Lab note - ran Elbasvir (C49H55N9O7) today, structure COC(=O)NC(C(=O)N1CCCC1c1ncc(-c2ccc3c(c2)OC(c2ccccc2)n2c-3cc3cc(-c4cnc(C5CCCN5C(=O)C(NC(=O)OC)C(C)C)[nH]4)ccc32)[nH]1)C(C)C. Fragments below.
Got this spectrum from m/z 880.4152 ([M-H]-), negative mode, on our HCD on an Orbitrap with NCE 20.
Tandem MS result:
141.066	699
816.367	206	C47H46N9O5-
848.386	999	C48H50N9O6-
